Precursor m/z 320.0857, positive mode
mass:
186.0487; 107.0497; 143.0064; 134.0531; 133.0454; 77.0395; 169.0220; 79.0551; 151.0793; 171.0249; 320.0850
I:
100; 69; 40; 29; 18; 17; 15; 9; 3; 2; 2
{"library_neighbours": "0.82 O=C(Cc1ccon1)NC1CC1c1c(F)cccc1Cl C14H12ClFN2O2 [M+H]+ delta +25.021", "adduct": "[M+H]+", "neutral_mass": "319.0775", "candidate_formulas": "C13H16F2NO4P (-0.2 ppm), C8H17ClF2N5O2P (+2.4 ppm), C17H15ClFNO2 (+2.8 ppm), C9H14ClN7O4 (-3.6 ppm); 67 CHNOPSFCl formulas within 10 ppm", "formula": "C17H15ClFNO2", "fragments": "186.0487 C9H10ClFN+; 169.0220 C9H7ClF+; 143.0064 C7H5ClF+; 134.0531 C9H7F+; 133.0454 C9H6F+", "rdbe": "10", "smiles": "O=C(Cc1ccccc1O)NC1CC1c1ccc(Cl)c(F)c1", "name": "N-[(1R,2S)-2-(4-chloro-3-fluorophenyl)cyclopropyl]-2-(2-hydroxyphenyl)acetamide", "instrument": "Bruker timsTOF Pro 2", "collision_energy": "stepped 20/40/60 eV", "ccs": "180.1"}
